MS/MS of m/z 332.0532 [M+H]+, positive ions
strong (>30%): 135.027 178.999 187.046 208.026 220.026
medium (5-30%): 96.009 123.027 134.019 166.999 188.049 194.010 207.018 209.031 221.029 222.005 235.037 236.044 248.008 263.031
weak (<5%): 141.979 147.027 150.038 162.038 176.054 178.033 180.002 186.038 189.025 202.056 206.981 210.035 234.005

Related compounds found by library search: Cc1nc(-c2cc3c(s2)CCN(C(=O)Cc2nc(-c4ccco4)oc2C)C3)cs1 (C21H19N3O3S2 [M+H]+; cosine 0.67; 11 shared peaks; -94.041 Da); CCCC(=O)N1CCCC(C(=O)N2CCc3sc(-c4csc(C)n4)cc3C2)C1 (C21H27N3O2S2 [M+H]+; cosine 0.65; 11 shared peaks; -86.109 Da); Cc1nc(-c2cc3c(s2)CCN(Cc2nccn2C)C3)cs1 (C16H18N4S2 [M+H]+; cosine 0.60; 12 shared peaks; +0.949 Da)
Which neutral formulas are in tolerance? C9H10ClF4N5O2 (0.0 ppm), C15H13N3O2S2 (+3.0 ppm), C7H14F5N3O2S2 (+3.5 ppm), C7H12ClF2N7O2S (+8.9 ppm); 92 CHNOPSFCl formulas within 10 ppm
Deduce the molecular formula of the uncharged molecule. C15H13N3O2S2
Annotate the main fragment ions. 220.026 C11H10NS2+, 208.026 C10H10NS2+, 178.999 C9H7S2+
Anyone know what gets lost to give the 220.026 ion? C4H4N2O2
What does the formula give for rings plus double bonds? 11
Can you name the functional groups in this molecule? amide; thiophene; thiazole
Please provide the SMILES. Cc1nc(-c2cc3c(s2)CCN(C(=O)c2ccon2)C3)cs1
Instrument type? Bruker timsTOF Pro 2
Which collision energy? 40 eV
Collision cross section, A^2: 182.0
